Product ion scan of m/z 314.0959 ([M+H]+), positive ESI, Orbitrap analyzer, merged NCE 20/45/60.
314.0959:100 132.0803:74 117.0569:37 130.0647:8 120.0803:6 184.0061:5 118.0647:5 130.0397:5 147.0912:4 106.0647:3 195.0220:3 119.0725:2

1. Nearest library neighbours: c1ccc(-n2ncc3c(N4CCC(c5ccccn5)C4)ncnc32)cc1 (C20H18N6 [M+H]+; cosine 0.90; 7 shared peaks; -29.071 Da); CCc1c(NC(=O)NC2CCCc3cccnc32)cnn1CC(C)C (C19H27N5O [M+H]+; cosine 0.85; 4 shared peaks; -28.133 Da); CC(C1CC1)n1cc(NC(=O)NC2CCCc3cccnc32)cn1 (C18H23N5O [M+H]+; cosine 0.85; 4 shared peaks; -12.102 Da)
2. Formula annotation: C16H15N3O2S
3. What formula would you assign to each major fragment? 147.0912 C9H11N2+, 132.0803 C9H10N+, 130.0647 C9H8N+, 120.0803 C8H10N+, 118.0647 C8H8N+, 117.0569 C8H7N+, 106.0647 C7H8N+
4. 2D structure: O=S1(=O)N=C(N2CCC(c3ccccn3)C2)c2ccccc21
